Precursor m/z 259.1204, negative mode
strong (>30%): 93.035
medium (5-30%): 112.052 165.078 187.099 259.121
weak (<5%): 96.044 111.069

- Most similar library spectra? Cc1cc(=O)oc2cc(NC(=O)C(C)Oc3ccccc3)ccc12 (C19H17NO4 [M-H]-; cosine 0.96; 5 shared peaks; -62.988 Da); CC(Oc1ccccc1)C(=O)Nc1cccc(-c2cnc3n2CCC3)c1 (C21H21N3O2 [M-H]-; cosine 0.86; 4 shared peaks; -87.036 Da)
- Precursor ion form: [M-H]-
- Possible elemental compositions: C13H16N4O2 (+1.3 ppm), C10H20ClF3N2 (+3.7 ppm), C11H21N2O3P (-5.0 ppm); 11 CHNOPSFCl formulas within 10 ppm
- Which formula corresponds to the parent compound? C13H16N4O2
- Ion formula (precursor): C13H15N4O2-
- Hydrogen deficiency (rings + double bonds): 8
- Structure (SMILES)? Cc1nc(NC(=O)C(C)Oc2ccccc2)n(C)n1
- Which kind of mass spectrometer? Bruker timsTOF Pro 2
- Energy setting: 20/40/60 eV combined
- CCS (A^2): 163.5
